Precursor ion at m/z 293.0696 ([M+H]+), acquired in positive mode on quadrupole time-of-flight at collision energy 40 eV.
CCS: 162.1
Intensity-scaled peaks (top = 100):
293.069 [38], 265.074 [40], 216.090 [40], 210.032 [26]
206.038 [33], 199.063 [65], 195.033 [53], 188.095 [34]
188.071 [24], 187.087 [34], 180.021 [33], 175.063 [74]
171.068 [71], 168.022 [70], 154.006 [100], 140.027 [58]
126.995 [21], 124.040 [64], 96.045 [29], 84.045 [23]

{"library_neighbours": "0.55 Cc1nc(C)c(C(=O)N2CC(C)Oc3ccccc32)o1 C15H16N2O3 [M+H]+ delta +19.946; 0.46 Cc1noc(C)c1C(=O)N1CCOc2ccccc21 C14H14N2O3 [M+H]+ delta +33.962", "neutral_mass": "292.0615", "formula": "C14H13ClN2O3", "smiles": "Cc1nc(C)c(C(=O)N2CCOc3ccc(Cl)cc32)o1"}
